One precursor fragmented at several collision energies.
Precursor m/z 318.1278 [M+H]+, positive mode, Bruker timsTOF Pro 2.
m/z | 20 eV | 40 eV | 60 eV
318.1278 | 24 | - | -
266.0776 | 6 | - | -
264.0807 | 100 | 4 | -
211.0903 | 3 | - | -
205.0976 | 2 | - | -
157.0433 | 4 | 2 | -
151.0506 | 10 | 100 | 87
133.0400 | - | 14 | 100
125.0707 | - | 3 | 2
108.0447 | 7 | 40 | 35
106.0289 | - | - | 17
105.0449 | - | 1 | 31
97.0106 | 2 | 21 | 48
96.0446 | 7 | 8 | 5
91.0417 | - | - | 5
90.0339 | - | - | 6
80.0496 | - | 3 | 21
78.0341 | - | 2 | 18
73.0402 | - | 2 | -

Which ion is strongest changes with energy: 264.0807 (C12H14N3O2S+) at the low end, 133.0400 (C7H5N2O+) at the high end.
1. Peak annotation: 264.0807 C12H14N3O2S+; 151.0506 C7H7N2O2+; 133.0400 C7H5N2O+; 108.0447 C6H6NO+; 106.0289 C6H4NO+; 105.0449 C6H5N2+; 97.0106 C5H5S+; 80.0496 C5H6N+
2. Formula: C16H19N3O2S
3. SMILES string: O=C(NCc1ccc(OCC2CC2)nc1)NCc1ccsc1
4. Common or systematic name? 1-{[6-(cyclopropylmethoxy)pyridin-3-yl]methyl}-3-[(thiophen-3-yl)methyl]urea
